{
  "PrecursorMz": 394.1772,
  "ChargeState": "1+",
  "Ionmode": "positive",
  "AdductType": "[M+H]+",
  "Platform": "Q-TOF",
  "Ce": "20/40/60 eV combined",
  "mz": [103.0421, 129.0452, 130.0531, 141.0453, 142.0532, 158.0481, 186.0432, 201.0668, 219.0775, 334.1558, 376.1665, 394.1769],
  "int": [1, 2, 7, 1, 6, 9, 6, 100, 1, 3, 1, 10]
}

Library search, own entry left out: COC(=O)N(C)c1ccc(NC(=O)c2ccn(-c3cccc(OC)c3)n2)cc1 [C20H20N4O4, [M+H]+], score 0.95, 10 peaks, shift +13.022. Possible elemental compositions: C20H28NO5P (-1.5 ppm), C13H30Cl2FN5O3 (-2.7 ppm), C22H23N3O4 (+2.7 ppm), C14H25ClF5N5 (-4.9 ppm), C19H33ClFNS2 (-7.1 ppm); 95 CHNOPSFCl formulas within 10 ppm. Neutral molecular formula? C22H23N3O4. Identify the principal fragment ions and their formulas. 201.0668 C11H9N2O2+, 158.0481 C9H6N2O+, 130.0531 C8H6N2+. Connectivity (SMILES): COC(=O)C(C)(C)c1ccc(NC(=O)c2ccn(-c3cccc(OC)c3)n2)cc1.
